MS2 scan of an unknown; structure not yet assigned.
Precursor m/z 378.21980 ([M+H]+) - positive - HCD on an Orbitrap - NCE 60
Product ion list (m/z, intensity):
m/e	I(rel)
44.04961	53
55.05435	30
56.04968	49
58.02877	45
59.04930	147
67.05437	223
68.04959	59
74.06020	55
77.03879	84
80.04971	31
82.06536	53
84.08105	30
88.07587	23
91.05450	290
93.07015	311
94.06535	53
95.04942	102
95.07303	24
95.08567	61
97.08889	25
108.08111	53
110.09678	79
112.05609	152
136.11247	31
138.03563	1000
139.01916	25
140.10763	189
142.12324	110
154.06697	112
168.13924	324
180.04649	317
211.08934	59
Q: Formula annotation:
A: C20H28FN3O3
Q: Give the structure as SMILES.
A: COCCN1C2CCC1CC(N(C)C(=O)c1ccc(NC(C)=O)c(F)c1)C2
